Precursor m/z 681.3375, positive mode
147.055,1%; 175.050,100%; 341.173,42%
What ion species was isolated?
[2M+H]+
Candidate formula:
C17H20N6O2
Annotated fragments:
341.173 C17H21N6O2+, 175.050 C9H7N2O2+
Inferred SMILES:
C(C1CCN(C(=O)c2ccc3[nH]c(=O)n(C)c3c2)CC1)n1cncn1
Instrument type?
Bruker timsTOF Pro 2
Energy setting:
40 eV
CCS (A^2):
241.1
